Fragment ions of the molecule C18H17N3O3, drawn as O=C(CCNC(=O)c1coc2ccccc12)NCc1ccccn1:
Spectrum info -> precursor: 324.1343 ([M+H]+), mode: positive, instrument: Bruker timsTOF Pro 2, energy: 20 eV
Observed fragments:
109.0764 999 C6H9N2+
145.0287 219 C9H5O2+
163.0872 253 C9H11N2O+
174.0554 125 C10H8NO2+
216.0658 616 C12H10NO3+
306.1233 181 C18H16N3O2+
324.1343 635 C18H18N3O3+
